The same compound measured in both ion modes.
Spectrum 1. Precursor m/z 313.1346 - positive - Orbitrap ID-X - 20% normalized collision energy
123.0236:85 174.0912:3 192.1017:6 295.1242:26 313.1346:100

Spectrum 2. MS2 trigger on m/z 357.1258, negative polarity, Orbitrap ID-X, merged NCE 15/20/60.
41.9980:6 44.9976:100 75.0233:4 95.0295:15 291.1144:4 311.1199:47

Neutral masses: 312.1273 from 313.1346 as [M+H]+, 312.1276 from 357.1258 as [M+HCOO]-.
FORMULA: C18H17FN2O2
FRAGMENTS: from the [M+HCOO]- precursor, 311.1199 C18H16FN2O2-, 291.1144 C18H15N2O2-, 41.9980 CNO-
SMILES: O=C(NCC1CC(=O)N(c2ccccc2)C1)c1ccccc1F
